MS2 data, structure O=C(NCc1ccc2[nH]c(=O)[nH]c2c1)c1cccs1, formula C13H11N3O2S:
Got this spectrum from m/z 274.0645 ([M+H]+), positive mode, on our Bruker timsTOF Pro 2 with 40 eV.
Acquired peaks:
m/e = 147.0559 110.9906 92.0493 119.0616
RA = 100 19 6 5
annotation = [C8H7N2O+] [C5H3OS+] - [C7H7N2+]
CCS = 172.0
